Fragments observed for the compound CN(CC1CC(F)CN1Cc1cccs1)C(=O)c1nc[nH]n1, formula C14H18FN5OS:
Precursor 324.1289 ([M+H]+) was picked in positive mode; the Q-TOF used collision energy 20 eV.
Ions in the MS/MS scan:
(97.011, 100);(198.075, 12);(226.110, 6);(240.126, 8);(293.086, 10);(306.119, 7);(324.130, 73)
Ion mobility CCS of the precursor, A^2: 168.5
